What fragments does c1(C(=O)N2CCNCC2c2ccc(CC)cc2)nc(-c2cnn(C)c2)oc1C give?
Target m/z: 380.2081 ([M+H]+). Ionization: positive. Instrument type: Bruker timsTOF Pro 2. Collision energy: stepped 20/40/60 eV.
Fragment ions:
| m/z | rel. int. |
|---|---|
| 120.0563 | 18 |
| 147.0674 | 8 |
| 148.0531 | 4 |
| 162.0670 | 7 |
| 189.0781 | 35 |
| 190.0642 | 22 |
| 233.1047 | 100 |
| 380.2092 | 27 |
